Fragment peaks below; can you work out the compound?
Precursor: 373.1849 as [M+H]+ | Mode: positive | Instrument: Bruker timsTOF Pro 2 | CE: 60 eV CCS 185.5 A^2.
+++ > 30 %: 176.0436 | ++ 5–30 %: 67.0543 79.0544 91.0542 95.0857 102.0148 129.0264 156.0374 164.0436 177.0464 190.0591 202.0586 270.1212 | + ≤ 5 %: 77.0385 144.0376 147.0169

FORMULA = C17H23F3N4O2
GROUPS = amide, methoxy, aniline nitrogen, pyrrolidine, pyrimidine, trifluoromethyl
SMILES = COCCC(=O)NC1CCC2CN(c3nccc(C(F)(F)F)n3)CC2C1
